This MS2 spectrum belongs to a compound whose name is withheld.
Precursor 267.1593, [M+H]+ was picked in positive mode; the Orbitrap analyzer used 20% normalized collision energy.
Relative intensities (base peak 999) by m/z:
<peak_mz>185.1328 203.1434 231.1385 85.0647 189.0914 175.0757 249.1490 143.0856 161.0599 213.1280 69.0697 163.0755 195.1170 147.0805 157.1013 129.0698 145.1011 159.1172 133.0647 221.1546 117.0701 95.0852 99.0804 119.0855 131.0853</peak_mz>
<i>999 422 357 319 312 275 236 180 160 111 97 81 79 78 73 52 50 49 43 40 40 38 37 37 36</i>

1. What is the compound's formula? C15H22O4
2. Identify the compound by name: britannilactone
3. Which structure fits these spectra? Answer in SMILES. C=C1C(=O)OC2CC(C)=C(C(C)CCCO)C(O)C12
